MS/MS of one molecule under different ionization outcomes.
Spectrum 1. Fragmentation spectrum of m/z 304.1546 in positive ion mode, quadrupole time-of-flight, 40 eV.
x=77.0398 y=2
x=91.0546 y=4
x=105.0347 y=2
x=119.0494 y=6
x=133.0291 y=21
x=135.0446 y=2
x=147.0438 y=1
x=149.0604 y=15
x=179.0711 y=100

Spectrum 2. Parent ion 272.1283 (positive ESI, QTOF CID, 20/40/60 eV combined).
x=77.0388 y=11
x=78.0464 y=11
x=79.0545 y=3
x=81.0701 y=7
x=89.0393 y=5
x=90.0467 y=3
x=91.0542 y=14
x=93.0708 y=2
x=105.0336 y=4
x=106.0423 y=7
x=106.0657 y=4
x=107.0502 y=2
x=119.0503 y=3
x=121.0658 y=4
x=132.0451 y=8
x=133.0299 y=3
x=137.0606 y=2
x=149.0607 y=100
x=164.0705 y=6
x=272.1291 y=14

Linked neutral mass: 303.1473 from 304.1546 as [M+H]+; 303.1472 from 272.1283 as [M+H-CH3OH]+
Empirical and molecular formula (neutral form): C17H21NO4
Major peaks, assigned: from the [M+H-CH3OH]+ precursor, 149.0607 C9H9O2+; 132.0451 C8H6NO+; 91.0542 C7H7+; 78.0464 C6H6+; 77.0388 C6H5+
What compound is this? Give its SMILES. COC(=O)c1cc(CNC(=O)CC2C=CCC2)ccc1OC
